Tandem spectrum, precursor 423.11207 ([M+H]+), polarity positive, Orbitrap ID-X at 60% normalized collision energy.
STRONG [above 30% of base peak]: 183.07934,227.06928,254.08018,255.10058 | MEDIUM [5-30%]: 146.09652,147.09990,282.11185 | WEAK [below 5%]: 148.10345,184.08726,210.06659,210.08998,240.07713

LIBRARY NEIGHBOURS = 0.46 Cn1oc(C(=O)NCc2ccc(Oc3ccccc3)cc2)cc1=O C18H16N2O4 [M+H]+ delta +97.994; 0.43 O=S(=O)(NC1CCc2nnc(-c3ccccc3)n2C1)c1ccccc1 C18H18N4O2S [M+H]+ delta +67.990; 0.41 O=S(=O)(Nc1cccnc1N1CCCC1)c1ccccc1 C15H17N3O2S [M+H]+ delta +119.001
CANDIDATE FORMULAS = C21H18N4O4S (-0.2 ppm), C13H18Cl2F2N10 (-3.1 ppm), C20H23ClN2O4S (-4.5 ppm); 123 CHNOPSFCl formulas within 5 ppm
FORMULA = C21H18N4O4S
FRAGMENTS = 210.06659 C12H8N3O+
SMILES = CCOC(=O)c1cnc2ccc(-c3cncc(NS(=O)(=O)c4ccccc4)c3)cn12
